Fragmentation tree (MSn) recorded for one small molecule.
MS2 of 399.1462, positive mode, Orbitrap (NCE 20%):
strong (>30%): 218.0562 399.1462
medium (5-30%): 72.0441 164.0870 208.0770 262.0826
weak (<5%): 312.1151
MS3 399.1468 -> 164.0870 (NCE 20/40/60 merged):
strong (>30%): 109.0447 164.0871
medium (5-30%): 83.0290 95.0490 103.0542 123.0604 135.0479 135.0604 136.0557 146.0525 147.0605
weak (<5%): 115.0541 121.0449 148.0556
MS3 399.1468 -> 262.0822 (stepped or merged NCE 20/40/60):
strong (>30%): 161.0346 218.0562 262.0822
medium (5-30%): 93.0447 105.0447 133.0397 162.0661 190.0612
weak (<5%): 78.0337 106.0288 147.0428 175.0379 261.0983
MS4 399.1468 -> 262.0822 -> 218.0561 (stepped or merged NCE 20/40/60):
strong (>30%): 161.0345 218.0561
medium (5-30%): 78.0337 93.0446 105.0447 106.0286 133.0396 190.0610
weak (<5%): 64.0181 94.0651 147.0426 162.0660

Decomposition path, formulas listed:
C20H20FN4O4+ -(C10H9N3O4)-> C10H11FN+
C20H20FN4O4+ -(C8H8FN)-> C12H12N3O4+ -(C2H4O)-> C10H8N3O3+
adduct: [M+H]+
formula: C20H19FN4O4
smiles: Cn1c(=O)c2cc(C(=O)N3CCOC(c4ccccc4F)C3)cnc2n(C)c1=O
